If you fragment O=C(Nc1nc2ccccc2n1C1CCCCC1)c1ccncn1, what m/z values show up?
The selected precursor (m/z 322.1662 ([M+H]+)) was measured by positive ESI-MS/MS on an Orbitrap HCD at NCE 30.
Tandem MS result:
{55.0542, 5}  {81.0448, 8}  {83.0856, 7}  {160.0508, 30}  {197.0270, 14}  {240.0884, 100}  {322.1670, 8}.
